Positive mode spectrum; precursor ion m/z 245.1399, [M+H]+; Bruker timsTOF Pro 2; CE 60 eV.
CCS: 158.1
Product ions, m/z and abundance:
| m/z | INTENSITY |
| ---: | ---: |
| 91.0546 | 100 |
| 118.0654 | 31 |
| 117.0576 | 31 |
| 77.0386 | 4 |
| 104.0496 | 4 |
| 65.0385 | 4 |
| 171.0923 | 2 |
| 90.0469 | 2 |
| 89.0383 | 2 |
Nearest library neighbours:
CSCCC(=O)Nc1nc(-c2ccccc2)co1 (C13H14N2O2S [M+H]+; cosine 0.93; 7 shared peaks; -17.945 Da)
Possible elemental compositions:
C13H16N4O (+0.9 ppm), C8H16F4N4 (+6.2 ppm), C12H21ClN2O (-6.6 ppm); 9 CHNOPSFCl formulas within 10 ppm
Which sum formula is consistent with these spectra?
C13H16N4O
Which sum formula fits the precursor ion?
C13H17N4O+
Telltale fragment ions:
77.0386 = phenyl
Write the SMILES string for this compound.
CNC(=O)NC(C)c1nc(-c2ccccc2)c[nH]1
Structure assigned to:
3-methyl-1-[1-(4-phenyl-1H-imidazol-2-yl)ethyl]urea
